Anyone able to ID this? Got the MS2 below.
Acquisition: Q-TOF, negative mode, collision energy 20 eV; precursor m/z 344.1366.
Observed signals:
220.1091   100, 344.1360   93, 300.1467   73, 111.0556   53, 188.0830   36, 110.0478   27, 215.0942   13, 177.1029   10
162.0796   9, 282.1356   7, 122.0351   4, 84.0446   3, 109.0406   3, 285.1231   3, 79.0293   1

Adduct [M-H]- -> M = 344.1366 + 1.0073 = 345.1439 Da
Formula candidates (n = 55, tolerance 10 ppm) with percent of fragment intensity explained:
C16H19N5O4 +0.5 ppm, 100%
C13H20FN5O5 -2.8 ppm, 96%
C10H20N9O3P +3.5 ppm, 100%
C14H24N3O5P -4.3 ppm, 100%
C15H22F2N3O2P +6.1 ppm, 100%
Fragment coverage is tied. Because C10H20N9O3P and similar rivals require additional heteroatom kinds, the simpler C16H19N5O4 is chosen (+0.5 ppm; RDBE 10).
With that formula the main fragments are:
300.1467 C15H18N5O2-, loss of carbon dioxide (CO2)
282.1356 C15H16N5O-, loss of CH2O3
220.1091 C11H14N3O2-, loss of C5H4N2O2
188.0830 C10H10N3O-, loss of C6H8N2O3
177.1029 C10H13N2O-, loss of C6H5N3O3
122.0351 C5H4N3O-, loss of C11H14N2O3
111.0556 C5H7N2O-, loss of C11H11N3O3
Proposed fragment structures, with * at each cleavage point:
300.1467 *c1cnc(C(=O)NC2(c3noc(C(C)C)n3)CCCC2)cn1
220.1091 *C(=O)NC1(c2noc(C(C)C)n2)CCCC1
188.0830 *c1cnc(C(=O)NC2(*)CCCC2)cn1
177.1029 *C1(c2noc(C(C)C)n2)CCCC1
Conclusion: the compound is CC(C)c1nc(C2(NC(=O)c3cnc(C(=O)O)cn3)CCCC2)no1, formula C16H19N5O4.
